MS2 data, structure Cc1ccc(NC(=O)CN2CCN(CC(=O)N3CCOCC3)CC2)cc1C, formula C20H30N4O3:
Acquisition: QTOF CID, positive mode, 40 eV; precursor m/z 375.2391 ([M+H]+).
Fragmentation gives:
111.093; I=1.00
98.085; I=0.59
226.156; I=0.34
260.177; I=0.30
186.092; I=0.20
160.077; I=0.17
97.077; I=0.14
100.077; I=0.11
